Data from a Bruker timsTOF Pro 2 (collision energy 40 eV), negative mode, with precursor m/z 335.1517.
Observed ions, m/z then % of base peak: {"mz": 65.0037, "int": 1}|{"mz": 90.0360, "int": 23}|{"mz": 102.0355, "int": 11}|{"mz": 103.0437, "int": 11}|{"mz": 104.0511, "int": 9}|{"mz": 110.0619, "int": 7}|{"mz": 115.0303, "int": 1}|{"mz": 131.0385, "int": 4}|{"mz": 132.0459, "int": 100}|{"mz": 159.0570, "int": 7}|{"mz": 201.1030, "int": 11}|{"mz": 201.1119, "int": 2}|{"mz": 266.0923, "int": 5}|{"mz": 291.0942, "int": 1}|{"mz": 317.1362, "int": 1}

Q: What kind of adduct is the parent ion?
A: [M-H]-
Q: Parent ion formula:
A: C19H19N4O2-
Q: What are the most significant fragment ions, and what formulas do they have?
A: 201.1030 C12H13N2O-, 159.0570 C9H7N2O-, 90.0360 C6H4N-
Q: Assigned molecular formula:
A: C19H20N4O2
Q: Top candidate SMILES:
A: CCCc1noc2nc(C3CC3)cc(C(=O)Nc3ncccc3C)c12
